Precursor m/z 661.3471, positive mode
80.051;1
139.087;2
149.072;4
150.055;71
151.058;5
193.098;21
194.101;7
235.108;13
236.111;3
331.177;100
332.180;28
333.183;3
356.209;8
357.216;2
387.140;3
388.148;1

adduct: [2M+H]+
formula: C17H22N4O3
fragments: 331.177 C17H23N4O3+, 193.098 C10H13N2O2+, 150.055 C8H8NO2+
name: 3-(3,5-dimethyl-1H-pyrazol-4-yl)-4-(2-methoxy-6-methylpyridine-3-carbonyl)morpholine
smiles: COc1nc(C)ccc1C(=O)N1CCOCC1c1c(C)n[nH]c1C
instrument: Bruker timsTOF Pro 2
collision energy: 20/40/60 eV combined
ccs: 254.2
